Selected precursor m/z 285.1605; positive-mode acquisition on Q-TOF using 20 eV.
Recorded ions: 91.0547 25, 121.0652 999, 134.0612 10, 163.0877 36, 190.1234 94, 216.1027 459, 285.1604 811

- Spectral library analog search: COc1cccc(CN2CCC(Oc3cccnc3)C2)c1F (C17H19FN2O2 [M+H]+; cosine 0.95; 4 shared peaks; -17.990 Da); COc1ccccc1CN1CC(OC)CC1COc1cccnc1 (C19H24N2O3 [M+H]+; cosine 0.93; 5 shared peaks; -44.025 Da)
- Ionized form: [M+H]+
- Formula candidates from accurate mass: C17H20N2O2 (+2.6 ppm), C14H24ClF3 (+4.8 ppm), C11H22F2N2O4 (-5.4 ppm), C9H25ClN6S (-6.2 ppm); 22 CHNOPSFCl formulas within 10 ppm
- Formula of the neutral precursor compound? C17H20N2O2
- Assign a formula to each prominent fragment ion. 190.1234 C12H16NO+; 163.0877 C9H11N2O+; 121.0652 C8H9O+
- Which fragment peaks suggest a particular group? 91.0547 = benzyl/tropylium
- What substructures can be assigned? methoxy, tertiary amine, benzene ring, pyridine, pyrrolidine
- Which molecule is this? 4-({1-[(3-methoxyphenyl)methyl]pyrrolidin-3-yl}oxy)pyridine
- Which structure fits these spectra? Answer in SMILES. COc1cccc(CN2CCC(Oc3ccncc3)C2)c1
